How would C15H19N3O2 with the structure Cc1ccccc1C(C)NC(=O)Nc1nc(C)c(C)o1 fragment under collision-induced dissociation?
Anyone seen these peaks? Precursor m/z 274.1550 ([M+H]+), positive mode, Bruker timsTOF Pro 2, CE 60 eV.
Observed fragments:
strong (>30%): 119.0866 [C9H11+] 117.0708 [C9H9+] 113.0719 [C5H9N2O+] 91.0552 [C7H7+]
medium (5-30%): 115.0552 [C9H7+] 104.0629 [C8H8+] 103.0553 [C8H7+] 93.0711 [C7H9+] 77.0401 [C6H5+] 70.0666 [C4H8N+]
weak (<5%): 102.0473 [C8H6+] 79.0553 [C6H7+]
CCS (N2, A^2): 165.2
